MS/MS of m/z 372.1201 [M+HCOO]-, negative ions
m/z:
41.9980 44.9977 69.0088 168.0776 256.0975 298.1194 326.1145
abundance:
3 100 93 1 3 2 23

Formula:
C17H17N3O4
What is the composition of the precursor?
C18H18N3O6-
Give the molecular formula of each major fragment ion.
326.1145 C17H16N3O4-, 256.0975 C15H14NO3-, 69.0088 C2HN2O-
DBE:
11
2D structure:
O=C(Cc1coc2ccccc12)NC1(c2ncon2)CCOCC1
MS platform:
Orbitrap ID-X
Which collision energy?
20% (normalized)
